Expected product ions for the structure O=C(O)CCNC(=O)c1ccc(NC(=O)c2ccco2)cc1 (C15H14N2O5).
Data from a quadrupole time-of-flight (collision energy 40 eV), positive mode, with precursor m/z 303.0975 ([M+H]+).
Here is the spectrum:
# > 30 %
95.0132 [C5H3O2+], 121.0290, 214.0508 [C12H8NO3+]
# 5–30 %
93.0346
# ≤ 5 %
94.0296 [C5H4NO+], 186.0554 [C11H8NO2+]
